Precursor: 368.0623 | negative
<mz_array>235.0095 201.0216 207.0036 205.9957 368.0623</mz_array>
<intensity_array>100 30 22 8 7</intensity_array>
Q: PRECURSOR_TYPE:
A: [M-H]-
Q: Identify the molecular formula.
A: C19H16ClN3OS
Q: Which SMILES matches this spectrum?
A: O=C(CSc1ccc(-c2ccc(Cl)cc2)nn1)NCc1ccccc1
Q: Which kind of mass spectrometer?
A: Orbitrap ID-X
Q: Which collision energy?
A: merged NCE 20/30/60
